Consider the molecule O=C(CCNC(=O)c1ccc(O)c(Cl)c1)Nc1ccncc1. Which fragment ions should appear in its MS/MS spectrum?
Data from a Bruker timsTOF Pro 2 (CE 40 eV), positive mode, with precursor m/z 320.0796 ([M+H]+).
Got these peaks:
78.034(2%)|95.061(100%)|149.072(18%)|154.990(87%)
CCS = 179.2
